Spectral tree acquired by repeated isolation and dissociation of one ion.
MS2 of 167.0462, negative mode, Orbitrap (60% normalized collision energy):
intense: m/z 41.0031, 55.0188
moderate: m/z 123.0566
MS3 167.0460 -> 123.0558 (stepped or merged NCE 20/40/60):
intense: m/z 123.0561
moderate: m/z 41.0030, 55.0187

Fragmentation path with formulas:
C7H7N2O3- -(CO2)-> C6H7N2O-
Which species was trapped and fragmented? [M-H]-. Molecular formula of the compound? C7H8N2O3. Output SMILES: Cc1n[nH]c(=O)c(C(=O)O)c1C.
